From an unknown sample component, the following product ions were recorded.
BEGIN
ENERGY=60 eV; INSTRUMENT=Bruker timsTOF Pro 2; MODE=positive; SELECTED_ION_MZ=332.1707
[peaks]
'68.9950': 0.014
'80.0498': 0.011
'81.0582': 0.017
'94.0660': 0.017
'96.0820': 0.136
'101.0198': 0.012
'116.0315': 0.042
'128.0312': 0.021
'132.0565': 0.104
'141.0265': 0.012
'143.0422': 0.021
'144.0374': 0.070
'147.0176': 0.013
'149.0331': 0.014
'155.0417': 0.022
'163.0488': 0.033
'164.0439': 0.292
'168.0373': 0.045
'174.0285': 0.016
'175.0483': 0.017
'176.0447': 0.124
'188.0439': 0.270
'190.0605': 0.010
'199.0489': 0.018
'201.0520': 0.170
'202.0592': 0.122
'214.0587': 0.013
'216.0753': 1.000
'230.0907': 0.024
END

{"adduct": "[M+H]+", "fragments": "216.0753 C9H9F3N3+, 188.0439 C7H5F3N3+, 164.0439 C5H5F3N3+", "formula": "C14H20F3N5O", "rdbe": "6", "groups": "amide, tertiary amine, aniline nitrogen, piperidine, trifluoromethyl", "smiles": "CN(C)C(=O)CN1CCC(Nc2ccc(C(F)(F)F)nn2)CC1"}
